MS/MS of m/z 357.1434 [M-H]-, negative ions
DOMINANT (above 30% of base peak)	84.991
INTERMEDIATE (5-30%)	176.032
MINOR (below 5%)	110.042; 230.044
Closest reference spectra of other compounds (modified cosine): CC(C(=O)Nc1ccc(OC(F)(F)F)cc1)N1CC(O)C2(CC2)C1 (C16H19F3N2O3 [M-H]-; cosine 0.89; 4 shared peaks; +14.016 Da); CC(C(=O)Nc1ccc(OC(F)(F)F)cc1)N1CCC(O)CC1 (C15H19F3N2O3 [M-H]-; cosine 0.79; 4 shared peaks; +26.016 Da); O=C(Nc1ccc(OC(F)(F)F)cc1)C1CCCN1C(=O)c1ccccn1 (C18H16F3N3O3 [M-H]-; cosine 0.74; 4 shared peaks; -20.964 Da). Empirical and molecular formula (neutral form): C17H21F3N2O3. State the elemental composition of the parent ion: C17H20F3N2O3-. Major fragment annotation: 230.044 C10H7F3NO2-, 84.991 CF3O-. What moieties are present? amide; tertiary amine; benzene ring; morpholine; trifluoromethyl. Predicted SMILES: C1CCC1CN1CCOCC1C(=O)Nc1cccc(OC(F)(F)F)c1. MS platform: Bruker timsTOF Pro 2. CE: 60 eV. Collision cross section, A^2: 182.3.
